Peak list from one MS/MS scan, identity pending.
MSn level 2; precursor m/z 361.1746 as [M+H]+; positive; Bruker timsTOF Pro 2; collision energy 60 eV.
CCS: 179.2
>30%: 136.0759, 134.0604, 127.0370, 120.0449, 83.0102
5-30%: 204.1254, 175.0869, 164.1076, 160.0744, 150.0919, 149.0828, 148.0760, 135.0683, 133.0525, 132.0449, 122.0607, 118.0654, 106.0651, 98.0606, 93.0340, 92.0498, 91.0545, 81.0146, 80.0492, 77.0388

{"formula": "C17H23F3N2O3", "smiles": "CCOc1ccccc1N1CCN(C(=O)C(C)OCC(F)(F)F)CC1"}
